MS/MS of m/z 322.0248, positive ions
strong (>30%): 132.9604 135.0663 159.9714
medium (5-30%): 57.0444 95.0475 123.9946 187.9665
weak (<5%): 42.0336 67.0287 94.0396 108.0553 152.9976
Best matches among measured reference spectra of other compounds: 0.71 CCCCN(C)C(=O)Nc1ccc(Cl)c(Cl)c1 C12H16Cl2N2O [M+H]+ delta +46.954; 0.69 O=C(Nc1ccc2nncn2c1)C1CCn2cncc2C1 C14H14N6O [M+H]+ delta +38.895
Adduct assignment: [M+H]+
What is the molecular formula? C13H9Cl2N5O
Top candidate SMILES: n12nc(C(=O)Nc3cccc(Cl)c3Cl)ccc1nnc2C
Instrument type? Orbitrap ID-X
CE: NCE 60
